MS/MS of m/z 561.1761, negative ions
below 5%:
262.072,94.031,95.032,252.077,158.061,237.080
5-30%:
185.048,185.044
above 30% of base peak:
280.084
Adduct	[2M-H]-
Neutral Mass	281.0913
Formula	C14H11N5O2
Smiles	O=C(Nc1cccc(-c2nnc[nH]2)c1)c1ccc(O)nc1
Name	6-hydroxy-N-[3-(4H-1,2,4-triazol-3-yl)phenyl]pyridine-3-carboxamide
Instrument	Bruker timsTOF Pro 2
Collision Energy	stepped 20/40/60 eV
Ccs	232.1
